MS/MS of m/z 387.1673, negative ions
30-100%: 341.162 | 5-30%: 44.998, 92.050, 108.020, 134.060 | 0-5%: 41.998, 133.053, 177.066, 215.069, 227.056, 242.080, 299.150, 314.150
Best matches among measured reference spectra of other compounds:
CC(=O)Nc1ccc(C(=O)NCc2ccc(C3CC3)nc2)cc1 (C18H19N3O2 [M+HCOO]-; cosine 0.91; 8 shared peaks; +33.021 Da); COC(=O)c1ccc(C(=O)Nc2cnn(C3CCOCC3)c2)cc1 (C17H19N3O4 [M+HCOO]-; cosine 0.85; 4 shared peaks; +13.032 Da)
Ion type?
[M+HCOO]-
Q: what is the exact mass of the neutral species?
342.1692
Deduce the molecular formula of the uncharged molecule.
C18H22N4O3
What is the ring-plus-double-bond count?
10
Which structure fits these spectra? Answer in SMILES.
C(C1CCOCC1)n1cc(NC(=O)c2ccc(NC(C)=O)cc2)cn1
Instrument:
Orbitrap ID-X
Which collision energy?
merged NCE 15/20/60
